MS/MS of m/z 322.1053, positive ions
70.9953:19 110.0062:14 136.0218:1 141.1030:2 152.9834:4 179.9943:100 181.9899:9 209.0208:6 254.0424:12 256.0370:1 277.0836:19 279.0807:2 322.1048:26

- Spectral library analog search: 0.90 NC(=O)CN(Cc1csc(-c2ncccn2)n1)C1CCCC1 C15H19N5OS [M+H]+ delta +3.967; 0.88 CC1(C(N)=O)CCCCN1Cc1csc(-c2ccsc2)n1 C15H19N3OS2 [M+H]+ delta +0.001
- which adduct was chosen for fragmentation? [M+H]+
- Possible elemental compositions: C9H16ClF4N5O (+0.2 ppm), C7H21ClFN7S2 (+2.4 ppm), C15H19N3OS2 (+3.3 ppm), C16H20NO2PS (+8.7 ppm), C14H18F3NO2S (-9.4 ppm); 63 CHNOPSFCl formulas within 10 ppm
- Give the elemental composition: C15H19N3OS2
- Give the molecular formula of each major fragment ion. 277.0836 C14H17N2S2+, 254.0424 C10H12N3OS2+, 209.0208 C9H9N2S2+, 179.9943 C8H6NS2+
- Rings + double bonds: 8
- Give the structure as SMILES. C(C(N)=O)N(Cc1csc(-c2cccs2)n1)C1CCCC1
- Instrument: Bruker timsTOF Pro 2
- Collision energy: 20/40/60 eV combined
- Collision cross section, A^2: 173.2
